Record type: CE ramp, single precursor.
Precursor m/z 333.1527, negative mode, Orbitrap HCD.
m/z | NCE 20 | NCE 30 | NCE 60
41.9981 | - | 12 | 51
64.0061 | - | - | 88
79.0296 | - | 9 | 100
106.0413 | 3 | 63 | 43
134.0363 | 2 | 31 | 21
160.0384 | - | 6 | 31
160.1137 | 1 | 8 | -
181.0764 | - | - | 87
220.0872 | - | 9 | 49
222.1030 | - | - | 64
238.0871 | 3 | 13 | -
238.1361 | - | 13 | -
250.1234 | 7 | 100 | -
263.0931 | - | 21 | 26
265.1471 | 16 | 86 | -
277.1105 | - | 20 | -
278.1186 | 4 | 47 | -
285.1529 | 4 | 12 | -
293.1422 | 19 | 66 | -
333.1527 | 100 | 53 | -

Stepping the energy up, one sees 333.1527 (C17H19F2N4O-) lose its lead to 79.0296 (C4H3N2-).
{"adduct": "[M-H]-", "formula": "C17H20F2N4O", "smiles": "Cn1ncc(NC(=O)N2CC(C)(C)C2c2ccccc2)c1C(F)F"}
